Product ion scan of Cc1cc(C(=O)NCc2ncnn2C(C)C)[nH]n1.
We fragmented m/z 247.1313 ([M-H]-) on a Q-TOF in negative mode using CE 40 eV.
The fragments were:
high, above 30% of base peak	83.061 [C4H7N2-] / 124.052 [C5H6N3O-] / 81.046 [C4H5N2-]
mid, 5-30%	136.051 [C6H6N3O-] / 95.036 [C3H3N4-] / 97.052 [C3H5N4-] / 106.040 [C5H4N3-] / 205.084 [C8H9N6O-] / 110.072 [C5H8N3-]
low, below 5%	68.025 [C2H2N3-]
